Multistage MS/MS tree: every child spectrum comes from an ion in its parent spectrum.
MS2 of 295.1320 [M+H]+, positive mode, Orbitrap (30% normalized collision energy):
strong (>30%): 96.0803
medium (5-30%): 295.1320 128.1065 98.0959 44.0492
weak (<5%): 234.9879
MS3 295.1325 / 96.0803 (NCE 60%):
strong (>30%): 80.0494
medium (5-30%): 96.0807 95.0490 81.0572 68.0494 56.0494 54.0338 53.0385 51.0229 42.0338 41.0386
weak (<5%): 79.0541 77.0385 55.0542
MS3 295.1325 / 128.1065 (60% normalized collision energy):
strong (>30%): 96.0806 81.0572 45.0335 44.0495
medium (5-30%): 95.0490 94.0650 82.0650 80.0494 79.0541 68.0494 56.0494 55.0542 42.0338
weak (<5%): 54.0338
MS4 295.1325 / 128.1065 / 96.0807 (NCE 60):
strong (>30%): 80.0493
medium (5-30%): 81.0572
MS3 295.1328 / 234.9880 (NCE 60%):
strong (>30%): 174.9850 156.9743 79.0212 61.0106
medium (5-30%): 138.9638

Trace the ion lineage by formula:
C14H20ClN4O+, minus C8H10ClN3O gives C6H10N+
C14H20ClN4O+, minus C7H6ClN3 gives C7H14NO+, minus CH4O gives C6H10N+
1. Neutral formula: C14H19ClN4O
2. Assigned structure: COCC1(CNc2nc(C)c(C#N)cc2Cl)CCCN1
